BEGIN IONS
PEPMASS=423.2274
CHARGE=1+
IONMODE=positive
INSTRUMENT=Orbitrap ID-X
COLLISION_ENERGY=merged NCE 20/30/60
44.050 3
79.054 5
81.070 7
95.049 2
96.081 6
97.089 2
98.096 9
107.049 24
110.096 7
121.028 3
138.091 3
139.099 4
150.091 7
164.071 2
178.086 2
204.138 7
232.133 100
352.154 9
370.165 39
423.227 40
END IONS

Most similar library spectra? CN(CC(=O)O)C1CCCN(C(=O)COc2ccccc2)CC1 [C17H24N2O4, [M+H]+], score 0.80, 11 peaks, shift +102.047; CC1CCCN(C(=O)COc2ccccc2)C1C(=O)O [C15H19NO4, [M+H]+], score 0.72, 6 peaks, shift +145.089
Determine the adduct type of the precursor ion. [M+H]+
Candidate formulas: C25H30N2O4 (-1.0 ppm), C12H29F3N8O5 (-2.8 ppm), C14H33ClF2N6O4 (-4.4 ppm); 51 CHNOPSFCl formulas within 5 ppm
Based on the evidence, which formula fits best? C25H30N2O4
The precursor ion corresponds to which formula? C25H31N2O4+
Report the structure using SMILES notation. O=C(COc1ccccc1)N1CCCC(COc2ccc(C(=O)N3CCCC3)cc2)C1
Identified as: 2-PHENOXY-1-(3-{[4-(PYRROLIDINE-1-CARBONYL)PHENOXY]METHYL}PIPERIDIN-1-YL)ETHAN-1-ONE
